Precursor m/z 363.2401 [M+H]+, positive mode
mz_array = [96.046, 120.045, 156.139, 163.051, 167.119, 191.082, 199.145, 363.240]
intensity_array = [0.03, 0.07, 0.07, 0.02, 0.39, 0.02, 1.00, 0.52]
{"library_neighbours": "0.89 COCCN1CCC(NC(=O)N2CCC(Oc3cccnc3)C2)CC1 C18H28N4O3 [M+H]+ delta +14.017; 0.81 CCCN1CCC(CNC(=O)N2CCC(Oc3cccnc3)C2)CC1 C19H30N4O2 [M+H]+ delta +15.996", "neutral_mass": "362.2318", "formula": "C19H30N4O3", "fragments": "199.145 C10H19N2O2+, 167.119 C9H15N2O+, 156.139 C9H18NO+, 120.045 C7H6NO+", "smiles": "COCCN1CCC(CNC(=O)N2CCC(Oc3cccnc3)C2)CC1", "instrument": "Bruker timsTOF Pro 2", "collision_energy": "20/40/60 eV combined", "ccs": "180.2"}
